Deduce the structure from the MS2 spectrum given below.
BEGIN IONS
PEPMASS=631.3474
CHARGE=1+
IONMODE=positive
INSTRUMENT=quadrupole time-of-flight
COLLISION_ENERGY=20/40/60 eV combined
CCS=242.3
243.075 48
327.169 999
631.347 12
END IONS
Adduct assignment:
[2M+Na]+
Formula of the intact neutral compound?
C17H24N2O3
Structure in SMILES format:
CC1(C)CN(C(=O)C2CC(=O)N(Cc3ccco3)C2)C1(C)C
